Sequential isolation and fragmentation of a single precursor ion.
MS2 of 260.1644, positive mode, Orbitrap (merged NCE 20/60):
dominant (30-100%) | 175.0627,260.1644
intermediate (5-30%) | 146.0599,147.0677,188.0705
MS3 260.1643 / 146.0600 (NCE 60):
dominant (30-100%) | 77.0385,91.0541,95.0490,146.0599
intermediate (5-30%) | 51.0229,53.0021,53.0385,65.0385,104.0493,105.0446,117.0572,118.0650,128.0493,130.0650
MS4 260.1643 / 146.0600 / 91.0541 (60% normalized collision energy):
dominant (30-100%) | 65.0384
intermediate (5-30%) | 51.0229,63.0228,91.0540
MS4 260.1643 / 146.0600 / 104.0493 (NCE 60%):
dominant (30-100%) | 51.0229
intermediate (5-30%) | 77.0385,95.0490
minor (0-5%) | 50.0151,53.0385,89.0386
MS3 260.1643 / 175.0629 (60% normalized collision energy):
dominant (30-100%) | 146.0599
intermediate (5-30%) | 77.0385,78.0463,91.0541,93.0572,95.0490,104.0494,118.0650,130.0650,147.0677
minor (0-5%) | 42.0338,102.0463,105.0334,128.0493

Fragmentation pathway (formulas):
C16H22NO2+, minus C7H14O gives C9H8NO+, minus C2HNO gives C7H7+
C16H22NO2+, minus C7H14O gives C9H8NO+, minus C2H2O gives C7H6N+
C16H22NO2+, minus C6H13 gives C10H9NO2+
adduct	[M+H]+
formula	C16H21NO2
smiles	CCCCCCCc1[nH]c2ccccc2c(=O)c1O
name	2-HEPTYL-3-HYDROXY-4-QUINOLONE
reported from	Pseudomonas aeruginosa
